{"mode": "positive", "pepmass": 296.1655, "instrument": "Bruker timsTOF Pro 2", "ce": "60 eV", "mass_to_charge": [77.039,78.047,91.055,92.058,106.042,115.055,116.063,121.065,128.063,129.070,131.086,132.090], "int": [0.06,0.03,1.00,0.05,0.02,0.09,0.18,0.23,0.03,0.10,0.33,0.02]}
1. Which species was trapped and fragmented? [M+H]+
2. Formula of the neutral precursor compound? C19H21NO2
3. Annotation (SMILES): COc1cccc(CC(=O)NC2CCCc3ccccc32)c1
